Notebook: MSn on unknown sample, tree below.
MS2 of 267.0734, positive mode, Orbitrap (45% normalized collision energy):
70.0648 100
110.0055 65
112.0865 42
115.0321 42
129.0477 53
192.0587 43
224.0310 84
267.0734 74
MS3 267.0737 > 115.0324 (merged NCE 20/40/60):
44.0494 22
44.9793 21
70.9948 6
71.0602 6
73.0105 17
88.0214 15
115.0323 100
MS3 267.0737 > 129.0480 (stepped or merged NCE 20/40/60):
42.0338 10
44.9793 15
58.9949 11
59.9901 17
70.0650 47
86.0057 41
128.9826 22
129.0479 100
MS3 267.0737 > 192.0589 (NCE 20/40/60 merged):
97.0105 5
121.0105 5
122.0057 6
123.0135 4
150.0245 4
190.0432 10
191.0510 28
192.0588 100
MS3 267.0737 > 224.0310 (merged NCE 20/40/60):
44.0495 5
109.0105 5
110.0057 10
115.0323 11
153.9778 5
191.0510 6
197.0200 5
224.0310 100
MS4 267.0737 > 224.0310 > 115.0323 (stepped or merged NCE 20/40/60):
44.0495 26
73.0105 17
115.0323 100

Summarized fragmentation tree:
C11H15N4S2+ -(C7H8N2S)-> C4H7N2S+
C11H15N4S2+ -(C6H6N2S)-> C5H9N2S+
C11H15N4S2+ -(C2H5NS)-> C9H10N3S+
C11H15N4S2+ -(C2H5N)-> C9H10N3S2+ -(C5H3NS)-> C4H7N2S+
Adduct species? [M+H]+. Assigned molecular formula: C11H14N4S2. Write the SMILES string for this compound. c1csc(C2=NN=C(N3CCNCC3)SC2)c1. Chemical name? ZERENEX ZXG007313.
